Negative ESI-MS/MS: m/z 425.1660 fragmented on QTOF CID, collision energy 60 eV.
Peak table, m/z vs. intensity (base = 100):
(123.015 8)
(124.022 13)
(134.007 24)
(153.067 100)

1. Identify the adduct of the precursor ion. [M-H]-
2. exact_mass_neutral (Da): 426.1726
3. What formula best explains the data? C22H26N4O3S
4. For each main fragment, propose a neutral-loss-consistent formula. 153.067 C7H9N2O2-, 134.007 C7H4NS-
5. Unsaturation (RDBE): 12
6. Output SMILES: O=C1NC2(CCCC2)C(=O)N1CCCC(=O)N1CCCC1c1nc2ccccc2s1
7. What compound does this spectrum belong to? 3-{4-[2-(1,3-benzothiazol-2-yl)pyrrolidin-1-yl]-4-oxobutyl}-1,3-diazaspiro[4.4]nonane-2,4-dione
